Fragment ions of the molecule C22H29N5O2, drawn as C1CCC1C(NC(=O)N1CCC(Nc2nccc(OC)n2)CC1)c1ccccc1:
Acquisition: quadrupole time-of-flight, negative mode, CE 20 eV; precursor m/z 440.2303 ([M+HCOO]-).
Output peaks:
m=193.060 i=5
m=207.124 i=100
m=394.227 i=66
